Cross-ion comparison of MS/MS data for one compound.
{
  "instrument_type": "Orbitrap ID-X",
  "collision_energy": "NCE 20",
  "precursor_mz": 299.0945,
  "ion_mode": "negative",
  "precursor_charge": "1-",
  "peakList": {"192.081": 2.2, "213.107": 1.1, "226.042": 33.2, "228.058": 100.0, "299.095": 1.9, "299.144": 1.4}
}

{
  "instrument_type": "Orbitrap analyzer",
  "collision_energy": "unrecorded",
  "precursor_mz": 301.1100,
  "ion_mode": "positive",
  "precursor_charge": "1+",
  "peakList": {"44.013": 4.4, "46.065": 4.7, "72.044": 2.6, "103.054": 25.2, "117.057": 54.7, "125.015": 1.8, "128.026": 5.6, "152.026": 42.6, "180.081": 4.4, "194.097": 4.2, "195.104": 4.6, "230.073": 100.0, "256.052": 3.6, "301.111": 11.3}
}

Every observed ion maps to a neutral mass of 300.1018 from 299.0945 as [M-H]-, 300.1027 from 301.1100 as [M+H]+.
Q: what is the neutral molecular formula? C17H17ClN2O
Top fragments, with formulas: from the [M+H]+ precursor, 230.073 C14H13ClN+, 152.026 C8H7ClN+, 128.026 C6H7ClN+, 117.057 C8H7N+, 103.054 C8H7+
Propose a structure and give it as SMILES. CCN=C1Nc2ccc(Cl)cc2C(C)(c2ccccc2)O1
